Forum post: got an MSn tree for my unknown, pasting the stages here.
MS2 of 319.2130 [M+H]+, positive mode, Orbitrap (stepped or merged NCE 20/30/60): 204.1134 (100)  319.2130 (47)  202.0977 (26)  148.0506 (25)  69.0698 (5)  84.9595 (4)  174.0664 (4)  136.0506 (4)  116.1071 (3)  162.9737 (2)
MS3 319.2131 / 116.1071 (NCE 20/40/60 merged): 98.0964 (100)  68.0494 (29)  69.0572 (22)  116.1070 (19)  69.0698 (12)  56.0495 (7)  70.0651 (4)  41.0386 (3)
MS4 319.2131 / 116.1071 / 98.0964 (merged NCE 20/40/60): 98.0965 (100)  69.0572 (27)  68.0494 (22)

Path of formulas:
C17H27N4O2+, minus C11H13N3O gives C6H14NO+, minus H2O gives C6H12N+
Q: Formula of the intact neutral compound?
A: C17H26N4O2
Q: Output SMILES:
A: CCC1(O)CCN(C(=O)Nc2ccc(N3CCCCC3)nc2)C1
Q: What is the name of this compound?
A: 3-ethyl-3-hydroxy-N-[6-(piperidin-1-yl)pyridin-3-yl]pyrrolidine-1-carboxamide
